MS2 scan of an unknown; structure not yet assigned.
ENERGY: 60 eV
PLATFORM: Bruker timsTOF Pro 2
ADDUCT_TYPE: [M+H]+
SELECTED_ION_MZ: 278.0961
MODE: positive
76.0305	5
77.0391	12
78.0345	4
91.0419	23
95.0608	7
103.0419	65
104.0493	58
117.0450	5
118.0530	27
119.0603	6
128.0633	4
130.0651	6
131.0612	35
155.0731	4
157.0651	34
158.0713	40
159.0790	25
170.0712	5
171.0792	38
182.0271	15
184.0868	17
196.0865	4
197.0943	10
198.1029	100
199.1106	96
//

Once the [M+H]+ adduct is accounted for, M = 278.0961 - 1.0073 = 277.0888 Da.
32 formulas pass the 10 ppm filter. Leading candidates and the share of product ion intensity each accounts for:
C13H15N3O2S +1.2 ppm, 100%
C11H20NO3PS -4.8 ppm, 88%
C15H16ClNO2 +6.7 ppm, 91%
C14H16NO3P +7.4 ppm, 98%
C13H12FN3O3 +9.2 ppm, 98%
Coverage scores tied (C13H15N3O2S, C14H16NO3P); formula set to C13H15N3O2S (+1.2 ppm, RDBE 8).
Sub-formulas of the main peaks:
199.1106 C12H13N3+, loss of CH3O2S
198.1029 C12H12N3+, loss of CH4O2S
197.0943 C12H11N3+, loss of CH5O2S
196.0865 C12H10N3+, loss of CH6O2S
184.0868 C11H10N3+, loss of C2H6O2S
170.0712 C10H8N3+, loss of C3H8O2S
158.0713 C9H8N3+, loss of C4H8O2S
77.0391 C6H5+, loss of C7H11N3O2S; phenyl
76.0305 C6H4+, loss of C7H12N3O2S
Suggested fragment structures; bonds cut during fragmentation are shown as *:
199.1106 *c1cccc(-c2nnc3n2CCCC3)c1
198.1029 *c1cccc(-c2nnc3n2CCCC3)c1
197.0943 *c1cccc(-c2nnc3n2CCCC3)c1
196.0865 *c1cccc(-c2nnc3n2CCCC3)c1
Conclusion: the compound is CS(=O)(=O)c1cccc(-c2nnc3n2CCCC3)c1, formula C13H15N3O2S.
